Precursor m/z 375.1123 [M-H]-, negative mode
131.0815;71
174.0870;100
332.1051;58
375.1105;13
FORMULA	C17H20N4O4S
PRECURSOR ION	C17H19N4O4S-
FRAGMENTS	332.1051 C16H18N3O3S-; 174.0870 C6H12N3O3-; 131.0815 C5H11N2O2-
NEUTRAL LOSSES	CHNO (isocyanic acid) to 332.1051
SMILES	NC(=O)NCCCC(NC(=O)Cc1csc(-c2ccccc2)n1)C(=O)O
INSTRUMENT	Orbitrap ID-X
COLLISION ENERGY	NCE 20
